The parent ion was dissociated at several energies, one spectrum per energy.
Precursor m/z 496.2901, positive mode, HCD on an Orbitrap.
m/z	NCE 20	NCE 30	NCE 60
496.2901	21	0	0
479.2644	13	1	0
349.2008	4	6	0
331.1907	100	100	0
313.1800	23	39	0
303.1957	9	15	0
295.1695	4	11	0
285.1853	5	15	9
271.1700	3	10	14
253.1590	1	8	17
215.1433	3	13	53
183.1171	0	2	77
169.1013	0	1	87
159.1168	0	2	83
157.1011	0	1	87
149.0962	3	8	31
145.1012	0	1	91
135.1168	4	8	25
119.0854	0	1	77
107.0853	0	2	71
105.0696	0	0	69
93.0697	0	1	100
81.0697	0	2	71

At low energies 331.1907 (C20H27O4+) dominates the spectrum; 93.0697 (C7H9+) does so at high energies.
Adduct: [M+NH4]+. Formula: C26H38O8. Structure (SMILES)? C1CCC2C3(C)CCC4(COC(=O)C4)OC3(C)C(OC(=O)C(C)C)C(OC(C)=O)C2(C)C12CO2.
